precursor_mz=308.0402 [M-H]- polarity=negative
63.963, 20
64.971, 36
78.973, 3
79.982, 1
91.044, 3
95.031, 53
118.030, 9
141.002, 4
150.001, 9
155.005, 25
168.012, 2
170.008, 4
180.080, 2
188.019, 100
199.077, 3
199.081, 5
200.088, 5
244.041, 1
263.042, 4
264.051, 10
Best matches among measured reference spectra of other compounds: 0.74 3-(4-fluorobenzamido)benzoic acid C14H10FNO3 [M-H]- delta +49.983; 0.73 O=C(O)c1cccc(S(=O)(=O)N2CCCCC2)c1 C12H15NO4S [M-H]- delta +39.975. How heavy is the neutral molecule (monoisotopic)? 309.0471. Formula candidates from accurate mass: C14H12FNO4S (+1.2 ppm), C15H13F2NS2 (+5.6 ppm), C14H7N5O4 (-7.5 ppm); 62 CHNOPSFCl formulas within 10 ppm. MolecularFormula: C14H12FNO4S. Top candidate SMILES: O=C(O)c1cccc(S(=O)(=O)NCc2ccccc2F)c1. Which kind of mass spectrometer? Bruker timsTOF Pro 2. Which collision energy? 40 eV. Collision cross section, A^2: 162.9.
